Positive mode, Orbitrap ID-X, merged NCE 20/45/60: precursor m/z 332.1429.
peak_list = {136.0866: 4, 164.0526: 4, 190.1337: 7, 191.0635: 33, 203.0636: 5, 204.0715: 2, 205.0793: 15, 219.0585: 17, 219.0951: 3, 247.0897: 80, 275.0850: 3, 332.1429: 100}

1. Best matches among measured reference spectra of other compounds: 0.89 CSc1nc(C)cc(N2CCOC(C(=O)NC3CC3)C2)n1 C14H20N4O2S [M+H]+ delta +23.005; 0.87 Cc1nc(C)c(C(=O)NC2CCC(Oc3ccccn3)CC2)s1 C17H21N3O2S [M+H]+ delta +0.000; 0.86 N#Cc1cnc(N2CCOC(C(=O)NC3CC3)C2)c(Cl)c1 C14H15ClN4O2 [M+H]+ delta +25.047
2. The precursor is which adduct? [M+H]+
3. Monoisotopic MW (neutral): 331.1354
4. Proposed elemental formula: C17H21N3O2S
5. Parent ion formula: C17H22N3O2S+
6. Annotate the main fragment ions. 247.0897 C13H15N2OS+; 219.0585 C11H11N2OS+; 205.0793 C11H13N2S+; 203.0636 C11H11N2S+; 191.0635 C10H11N2S+
7. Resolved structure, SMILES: CCc1cccc2sc(N3CCOC(C(=O)NC4CC4)C3)nc12
